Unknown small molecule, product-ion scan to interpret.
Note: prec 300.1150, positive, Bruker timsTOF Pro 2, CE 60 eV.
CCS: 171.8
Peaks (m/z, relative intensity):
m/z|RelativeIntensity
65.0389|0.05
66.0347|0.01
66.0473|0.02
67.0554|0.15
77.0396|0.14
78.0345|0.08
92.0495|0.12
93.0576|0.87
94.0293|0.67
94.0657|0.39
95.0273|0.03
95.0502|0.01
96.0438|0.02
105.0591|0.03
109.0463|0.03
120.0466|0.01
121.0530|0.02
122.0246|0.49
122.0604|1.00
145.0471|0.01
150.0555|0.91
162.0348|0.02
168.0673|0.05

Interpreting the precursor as [M+H]+ gives M = 300.1150 - 1.0073, i.e. 299.1077 Da.
Of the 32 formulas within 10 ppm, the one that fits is C16H14FN3O2 (+2.4 ppm, RDBE 11).
Fragment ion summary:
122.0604 C7H8NO+, loss of C9H7FN2O
109.0463 C7H6F+, loss of C9H9N3O2; fluorobenzyl
95.0273 C6H4F+, loss of C10H11N3O2
93.0576 C6H7N+, loss of C10H8FN2O2
92.0495 C6H6N+, loss of C10H9FN2O2
Everything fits 5-(2-cyclobutyl-1,3-oxazol-4-yl)-3-(4-fluoro-3-methylphenyl)-1,2,4-oxadiazole, C16H14FN3O2, SMILES Cc1cc(-c2noc(-c3coc(C4CCC4)n3)n2)ccc1F.
